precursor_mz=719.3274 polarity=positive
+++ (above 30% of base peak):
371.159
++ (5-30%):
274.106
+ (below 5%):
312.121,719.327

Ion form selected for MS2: [2M+Na]+. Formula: C18H24N2O5. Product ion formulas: 371.159 C18H24N2NaO5+; 274.106 C13H17NNaO4+. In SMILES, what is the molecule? CCOc1ccccc1C(CC(=O)N1CCCC1C(=O)O)NC(C)=O. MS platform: Bruker timsTOF Pro 2. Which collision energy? stepped 20/40/60 eV. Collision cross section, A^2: 267.8.
